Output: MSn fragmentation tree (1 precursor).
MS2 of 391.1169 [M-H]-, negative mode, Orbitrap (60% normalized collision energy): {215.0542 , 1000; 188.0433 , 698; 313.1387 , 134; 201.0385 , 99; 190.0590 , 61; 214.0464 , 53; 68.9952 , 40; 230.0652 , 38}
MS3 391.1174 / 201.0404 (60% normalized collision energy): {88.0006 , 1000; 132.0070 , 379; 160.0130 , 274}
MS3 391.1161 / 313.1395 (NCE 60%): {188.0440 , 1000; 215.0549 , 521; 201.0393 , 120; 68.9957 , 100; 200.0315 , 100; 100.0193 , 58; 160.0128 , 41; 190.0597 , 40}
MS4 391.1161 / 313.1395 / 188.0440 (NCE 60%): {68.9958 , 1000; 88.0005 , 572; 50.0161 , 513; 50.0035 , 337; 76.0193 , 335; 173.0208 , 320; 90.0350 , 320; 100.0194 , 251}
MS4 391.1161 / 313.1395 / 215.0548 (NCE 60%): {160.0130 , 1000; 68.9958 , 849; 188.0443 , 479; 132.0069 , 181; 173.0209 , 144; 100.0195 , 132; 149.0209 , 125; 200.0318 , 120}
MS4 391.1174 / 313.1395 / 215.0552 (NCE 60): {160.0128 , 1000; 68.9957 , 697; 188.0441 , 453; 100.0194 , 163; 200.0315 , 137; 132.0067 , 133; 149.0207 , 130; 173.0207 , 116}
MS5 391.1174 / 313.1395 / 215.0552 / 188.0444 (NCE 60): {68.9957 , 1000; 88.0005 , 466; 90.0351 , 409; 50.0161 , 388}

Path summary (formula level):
C14H18F3N6O2S-, minus C7H14N2O2S gives C7H4F3N4-
C14H18F3N6O2S-, minus CH2O2S gives C13H16F3N6-, minus C5H10N2 gives C8H6F3N4-, minus CHN gives C7H5F3N3-
1. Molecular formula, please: C14H19F3N6O2S
2. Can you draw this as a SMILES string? Cc1c(NCC2CCCN2S(C)(=O)=O)nn2c(C(F)(F)F)nnc2c1C
